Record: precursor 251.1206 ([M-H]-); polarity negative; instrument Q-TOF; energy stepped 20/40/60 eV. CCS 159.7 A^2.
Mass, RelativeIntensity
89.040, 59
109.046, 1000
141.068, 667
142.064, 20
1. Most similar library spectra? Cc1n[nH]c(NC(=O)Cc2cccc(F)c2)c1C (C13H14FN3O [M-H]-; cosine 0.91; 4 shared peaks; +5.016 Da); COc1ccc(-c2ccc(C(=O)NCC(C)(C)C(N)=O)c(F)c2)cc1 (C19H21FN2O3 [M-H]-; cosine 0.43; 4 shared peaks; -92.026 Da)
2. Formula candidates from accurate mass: C14H21O2P (-0.2 ppm), C6H17FN8S (-0.9 ppm), C15H21ClO (-0.9 ppm), C13H17FN2O2 (+1.9 ppm); 12 CHNOPSFCl formulas within 10 ppm
3. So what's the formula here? C13H17FN2O2
4. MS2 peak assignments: 141.068 C6H9N2O2-; 109.046 C7H6F-; 89.040 C7H5-
5. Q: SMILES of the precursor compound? CC(C)(CNC(=O)Cc1cccc(F)c1)C(N)=O
6. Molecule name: 3-[2-(3-fluorophenyl)acetamido]-2,2-dimethylpropanamide
